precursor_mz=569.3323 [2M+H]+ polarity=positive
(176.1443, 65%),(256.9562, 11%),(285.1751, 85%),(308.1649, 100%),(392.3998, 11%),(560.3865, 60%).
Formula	C16H20N4O
Precursor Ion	C32H41N8O2+
Smiles	c1n[nH]cc1NC(=O)N1CCCCC1c1ccc(C)cc1
Name	2-(4-methylphenyl)-N-(1H-pyrazol-4-yl)piperidine-1-carboxamide
Instrument	Bruker timsTOF Pro 2
Collision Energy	20 eV
Ccs	239.6
